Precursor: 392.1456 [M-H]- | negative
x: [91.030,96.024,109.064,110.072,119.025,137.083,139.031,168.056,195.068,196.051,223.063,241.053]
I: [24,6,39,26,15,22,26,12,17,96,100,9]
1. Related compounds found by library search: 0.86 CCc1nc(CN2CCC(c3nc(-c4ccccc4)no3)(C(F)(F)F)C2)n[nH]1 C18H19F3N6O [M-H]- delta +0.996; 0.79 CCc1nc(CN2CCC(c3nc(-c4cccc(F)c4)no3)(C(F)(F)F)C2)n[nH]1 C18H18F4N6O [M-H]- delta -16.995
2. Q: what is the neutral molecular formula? C17H18F3N7O
3. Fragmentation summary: 241.053 C12H6FN4O-; 196.051 C11H6N3O-; 195.068 C11H7N4-; 168.056 C10H6N3-; 137.083 C6H9N4-; 110.072 C5H8N3-; 91.030 C5H3N2-
4. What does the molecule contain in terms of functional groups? tertiary amine; pyridine; pyrrolidine; trifluoromethyl
5. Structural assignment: CCc1nc(CN2CCC(c3nc(-c4ccncc4)no3)(C(F)(F)F)C2)n[nH]1
6. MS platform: Bruker timsTOF Pro 2
7. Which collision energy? 60 eV
8. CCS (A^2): 183.3
